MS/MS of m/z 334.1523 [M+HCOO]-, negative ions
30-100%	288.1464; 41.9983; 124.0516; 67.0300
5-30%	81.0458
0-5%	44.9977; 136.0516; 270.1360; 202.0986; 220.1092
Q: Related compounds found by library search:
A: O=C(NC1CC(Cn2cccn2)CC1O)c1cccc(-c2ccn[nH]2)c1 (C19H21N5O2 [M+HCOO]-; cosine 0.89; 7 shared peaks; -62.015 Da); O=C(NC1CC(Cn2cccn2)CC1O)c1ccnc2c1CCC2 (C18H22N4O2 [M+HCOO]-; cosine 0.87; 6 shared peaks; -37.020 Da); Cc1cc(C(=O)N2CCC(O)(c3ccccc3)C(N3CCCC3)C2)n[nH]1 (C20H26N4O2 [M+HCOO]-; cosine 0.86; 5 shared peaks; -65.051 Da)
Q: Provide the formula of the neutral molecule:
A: C14H19N5O2
Q: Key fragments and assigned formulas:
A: 288.1464 C14H18N5O2-; 270.1360 C14H16N5O-; 202.0986 C11H12N3O-; 136.0516 C6H6N3O-; 124.0516 C5H6N3O-; 81.0458 C4H5N2-; 67.0300 C3H3N2-; 41.9983 CNO-
Q: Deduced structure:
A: Cc1cc(=O)[nH]c(NC2CC(Cn3cccn3)CC2O)n1
Q: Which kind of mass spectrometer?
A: Orbitrap ID-X, MSn scans merged into one pseudo-MS2
Q: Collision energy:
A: NCE 15/20/40/60 merged
